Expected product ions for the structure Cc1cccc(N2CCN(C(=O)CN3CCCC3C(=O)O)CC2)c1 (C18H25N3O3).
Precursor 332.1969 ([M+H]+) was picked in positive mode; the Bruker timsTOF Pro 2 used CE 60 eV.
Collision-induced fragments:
major: 70.0654 [C4H8N+],100.0761 [C5H10NO+]
moderate: 82.0652 [C5H8N+],84.0808 [C5H10N+],128.0708 [C6H10NO2+],134.0965 [C9H12N+]
minor: 83.0729 [C5H9N+],110.0601 [C6H8NO+],118.0653 [C8H8N+],119.0733 [C8H9N+]
Ion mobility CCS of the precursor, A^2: 186.4
